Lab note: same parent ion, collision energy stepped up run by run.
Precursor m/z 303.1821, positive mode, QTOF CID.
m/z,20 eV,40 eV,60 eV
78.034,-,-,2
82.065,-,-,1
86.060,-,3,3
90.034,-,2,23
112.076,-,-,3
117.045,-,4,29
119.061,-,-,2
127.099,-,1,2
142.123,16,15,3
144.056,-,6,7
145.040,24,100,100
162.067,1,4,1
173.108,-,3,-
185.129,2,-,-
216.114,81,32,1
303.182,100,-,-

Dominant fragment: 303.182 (C16H23N4O2+) at low energy, 145.040 (C8H5N2O+) at high energy.
1. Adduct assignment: [M+H]+
2. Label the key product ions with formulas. 216.114 C12H14N3O+, 145.040 C8H5N2O+, 142.123 C8H16NO+, 117.045 C7H5N2+
3. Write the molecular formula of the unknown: C16H22N4O2
4. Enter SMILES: CC(C)(CN1CCOCC1)NC(=O)c1cnn2ccccc12
